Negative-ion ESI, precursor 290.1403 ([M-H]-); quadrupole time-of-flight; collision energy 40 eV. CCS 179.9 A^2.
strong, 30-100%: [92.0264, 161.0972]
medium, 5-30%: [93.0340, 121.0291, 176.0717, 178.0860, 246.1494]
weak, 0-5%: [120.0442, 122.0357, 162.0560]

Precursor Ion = C16H20NO4-
Fragments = 176.0717 C10H10NO2-; 161.0972 C11H13O-; 92.0264 C6H4O-
Formula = C16H21NO4
Rdbe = 7
Groups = carboxylic acid; amide; benzene ring
Smiles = CCC(NC(=O)c1cccc(OC2CCCC2)c1)C(=O)O
